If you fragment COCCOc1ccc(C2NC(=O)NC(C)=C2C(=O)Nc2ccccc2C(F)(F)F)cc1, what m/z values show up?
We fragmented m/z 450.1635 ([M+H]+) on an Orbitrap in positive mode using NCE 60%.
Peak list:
below 5%: m/z 160.0754 165.0457 167.0603 183.0551 188.0507 215.0616 278.0735
5-30%: m/z 59.0490 84.0442 94.0285 96.0078 142.0461 147.0438 210.0661 211.0501 216.0568 230.0724 238.0611 258.0673
above 30% of base peak: m/z 137.0343
